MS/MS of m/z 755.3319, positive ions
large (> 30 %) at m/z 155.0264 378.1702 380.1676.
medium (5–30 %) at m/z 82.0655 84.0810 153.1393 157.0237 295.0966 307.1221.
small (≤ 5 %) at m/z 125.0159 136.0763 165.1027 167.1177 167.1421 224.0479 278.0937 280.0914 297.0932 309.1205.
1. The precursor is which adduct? [2M+H]+
2. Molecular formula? C18H24ClN5O2
3. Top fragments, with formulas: 155.0264 C8H8ClO+, 136.0763 C8H10NO+, 84.0810 C5H10N+, 82.0655 C5H8N+
4. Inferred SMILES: C1CC(n2nnc(C(=O)N(C)Cc3cc(Cl)ccc3OC)c2C)CCN1
5. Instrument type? Bruker timsTOF Pro 2
6. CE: 20/40/60 eV combined
7. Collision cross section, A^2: 273.2
